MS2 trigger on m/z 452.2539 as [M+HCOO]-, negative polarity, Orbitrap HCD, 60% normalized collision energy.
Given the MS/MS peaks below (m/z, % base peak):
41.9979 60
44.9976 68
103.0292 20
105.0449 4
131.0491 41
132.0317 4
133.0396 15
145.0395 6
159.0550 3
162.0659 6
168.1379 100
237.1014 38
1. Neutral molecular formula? C25H33N3O2
2. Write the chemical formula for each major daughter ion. 237.1014 C15H13N2O-, 168.1379 C10H18NO-, 162.0659 C8H8N3O-, 145.0395 C8H5N2O-, 133.0396 C7H5N2O-, 105.0449 C6H5N2-, 41.9979 CNO-
3. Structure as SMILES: CC(C)C1CCC(C(=O)NC(Cc2ccccc2)C(=O)NCc2cccnc2)CC1
